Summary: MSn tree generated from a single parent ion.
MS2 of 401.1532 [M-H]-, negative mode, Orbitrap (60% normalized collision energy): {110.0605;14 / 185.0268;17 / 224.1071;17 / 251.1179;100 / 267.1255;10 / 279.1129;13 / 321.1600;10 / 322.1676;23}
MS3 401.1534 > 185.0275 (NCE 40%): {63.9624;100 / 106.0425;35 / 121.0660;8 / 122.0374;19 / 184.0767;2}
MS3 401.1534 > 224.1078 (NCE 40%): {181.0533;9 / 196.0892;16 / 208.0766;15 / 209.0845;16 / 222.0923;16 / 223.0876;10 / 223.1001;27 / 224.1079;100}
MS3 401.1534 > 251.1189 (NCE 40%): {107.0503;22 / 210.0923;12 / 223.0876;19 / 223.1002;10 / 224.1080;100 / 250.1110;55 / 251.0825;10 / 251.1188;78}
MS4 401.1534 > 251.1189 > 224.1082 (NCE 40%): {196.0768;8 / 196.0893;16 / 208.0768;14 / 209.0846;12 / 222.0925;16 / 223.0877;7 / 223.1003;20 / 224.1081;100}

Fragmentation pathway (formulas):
C21H25N2O4S- -(C13H16N2O)-> C8H9O3S-
Question: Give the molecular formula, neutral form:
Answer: C21H26N2O4S
Question: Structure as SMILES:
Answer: CC(C)C(=O)N1CCCc2cc(NS(=O)(=O)c3ccc(OC)c(C)c3)ccc21
